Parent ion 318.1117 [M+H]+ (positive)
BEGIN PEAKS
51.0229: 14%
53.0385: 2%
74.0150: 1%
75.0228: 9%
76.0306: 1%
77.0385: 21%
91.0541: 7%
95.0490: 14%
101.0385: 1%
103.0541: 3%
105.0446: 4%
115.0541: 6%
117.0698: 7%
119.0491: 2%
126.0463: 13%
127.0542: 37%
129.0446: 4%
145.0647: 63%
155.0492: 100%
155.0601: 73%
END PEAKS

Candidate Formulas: C20H15NO3 (-2.4 ppm), C13H12FN7O2 (+2.4 ppm), C14H20ClNO5 (+4.5 ppm); 26 CHNOPSFCl formulas within 5 ppm
Formula: C20H15NO3
Rdbe: 14
Smiles: c1c(C(=O)CC2(O)C(=O)Nc3ccccc32)ccc2ccccc12
Instrument: Orbitrap ID-X, MSn scans merged into one pseudo-MS2
Collision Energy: NCE 15/20/40/60 merged
